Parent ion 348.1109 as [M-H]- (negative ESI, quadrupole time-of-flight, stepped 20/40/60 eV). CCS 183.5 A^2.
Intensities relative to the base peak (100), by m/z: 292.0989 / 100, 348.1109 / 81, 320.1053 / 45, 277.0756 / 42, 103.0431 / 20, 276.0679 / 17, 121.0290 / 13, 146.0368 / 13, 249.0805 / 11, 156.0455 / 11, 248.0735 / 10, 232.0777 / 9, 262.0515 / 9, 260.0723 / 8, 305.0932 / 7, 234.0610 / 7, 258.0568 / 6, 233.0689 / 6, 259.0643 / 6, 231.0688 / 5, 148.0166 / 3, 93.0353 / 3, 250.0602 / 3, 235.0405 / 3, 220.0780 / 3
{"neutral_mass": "349.1175", "precursor_ion": "C18H14N5O3-", "formula": "C18H15N5O3", "rdbe": "14", "smiles": "o1c(C)c(C(=O)Nc2cccc(-c3nnn[nH]3)c2)c2cc(OC)ccc12"}
